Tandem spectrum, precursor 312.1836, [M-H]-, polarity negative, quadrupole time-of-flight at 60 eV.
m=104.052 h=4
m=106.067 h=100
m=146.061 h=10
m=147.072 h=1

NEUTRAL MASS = 313.1903
FORMULA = C17H23N5O
FRAGMENTS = 146.061 C9H8NO-, 106.067 C7H8N-, 104.052 C7H6N-
SMILES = Cc1ccc(NC(=O)CN(C)Cc2nc(C3CC3)nn2C)cc1
NAME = 2-{[(3-cyclopropyl-1-methyl-1H-1,2,4-triazol-5-yl)methyl](methyl)amino}-N-(4-methylphenyl)acetamide
